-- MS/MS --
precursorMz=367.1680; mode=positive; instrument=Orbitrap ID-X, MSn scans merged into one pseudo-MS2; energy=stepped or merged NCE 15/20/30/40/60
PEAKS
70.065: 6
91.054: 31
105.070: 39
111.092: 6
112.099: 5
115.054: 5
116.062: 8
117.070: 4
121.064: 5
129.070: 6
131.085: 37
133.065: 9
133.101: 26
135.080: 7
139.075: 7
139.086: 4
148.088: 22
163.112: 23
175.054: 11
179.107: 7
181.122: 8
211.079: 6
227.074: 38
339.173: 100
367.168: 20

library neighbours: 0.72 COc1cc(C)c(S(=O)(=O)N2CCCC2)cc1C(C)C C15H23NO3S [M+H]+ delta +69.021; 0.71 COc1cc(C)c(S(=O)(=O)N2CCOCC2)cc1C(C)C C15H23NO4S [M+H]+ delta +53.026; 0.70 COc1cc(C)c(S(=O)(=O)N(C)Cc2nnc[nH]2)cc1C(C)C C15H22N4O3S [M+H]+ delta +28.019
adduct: [M+H]+
formula: C18H26N2O4S
precursor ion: C18H27N2O4S+
fragments: 339.173 C17H27N2O3S+, 227.074 C11H15O3S+, 163.112 C11H15O+, 148.088 C10H12O+, 133.101 C10H13+, 131.085 C10H11+, 105.070 C8H9+, 91.054 C7H7+
neutral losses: CO (carbon monoxide) to 339.173
groups: lactam; methoxy; sulfonamide; benzene ring; piperazine
smiles: COc1cc(C)c(S(=O)(=O)N2CCN(C3CC3)C(=O)C2)cc1C(C)C
